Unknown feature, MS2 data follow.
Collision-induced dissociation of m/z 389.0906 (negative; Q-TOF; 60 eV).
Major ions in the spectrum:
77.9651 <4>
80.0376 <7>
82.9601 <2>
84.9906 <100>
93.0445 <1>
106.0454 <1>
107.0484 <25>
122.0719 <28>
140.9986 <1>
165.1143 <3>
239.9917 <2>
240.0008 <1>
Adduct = [M-H]-
Neutral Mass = 390.0973
Formula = C15H17F3N4O3S
Rdbe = 8
Groups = tertiary amine; sulfonamide; benzene ring; piperazine; imidazole; trifluoromethyl
Smiles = CN1CCN(S(=O)(=O)c2ccccc2OC(F)(F)F)CC1c1ncc[nH]1
